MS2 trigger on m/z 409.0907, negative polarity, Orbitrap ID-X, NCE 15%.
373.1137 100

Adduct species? [M+Cl]-. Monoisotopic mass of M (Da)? 374.1213. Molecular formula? C18H19FN4O2S. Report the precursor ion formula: C18H19ClFN4O2S-. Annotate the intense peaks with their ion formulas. 373.1137 C18H18FN4O2S-. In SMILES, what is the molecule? N(CCn1nc(-c2cccnc2)cc1C)S(=O)(=O)c1ccc(F)cc1C.
